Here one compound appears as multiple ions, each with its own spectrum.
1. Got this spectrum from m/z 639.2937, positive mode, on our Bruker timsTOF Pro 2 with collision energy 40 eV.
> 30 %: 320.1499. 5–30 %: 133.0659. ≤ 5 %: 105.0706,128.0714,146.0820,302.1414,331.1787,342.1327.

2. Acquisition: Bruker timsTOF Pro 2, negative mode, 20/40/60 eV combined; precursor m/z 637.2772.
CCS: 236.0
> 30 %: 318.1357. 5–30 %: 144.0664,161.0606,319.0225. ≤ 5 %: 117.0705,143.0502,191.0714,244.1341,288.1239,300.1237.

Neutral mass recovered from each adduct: 319.1432 from 639.2937 as [2M+H]+; 319.1422 from 637.2772 as [2M-H]-.
- Elemental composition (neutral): C17H21NO5
- Annotated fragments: from the [2M+H]+ precursor, 320.1499 C17H22NO5+, 133.0659 C9H9O+
- Give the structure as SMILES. O=C(O)CC1CN(C(=O)CC2OCCc3ccccc32)CCO1
- Name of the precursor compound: 2-{4-[2-(3,4-dihydro-1H-2-benzopyran-1-yl)acetyl]morpholin-2-yl}acetic acid
